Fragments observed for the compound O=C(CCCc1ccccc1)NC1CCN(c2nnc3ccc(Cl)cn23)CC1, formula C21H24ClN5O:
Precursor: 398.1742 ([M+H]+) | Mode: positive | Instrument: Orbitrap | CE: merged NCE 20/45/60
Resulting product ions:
398.1742;100,252.1009;71,181.0275;67,
235.0745;36,91.0538;22,84.0804;14,
207.0432;12,127.0055;12,169.0274;10,
129.0696;9,147.0801;8,135.0436;3
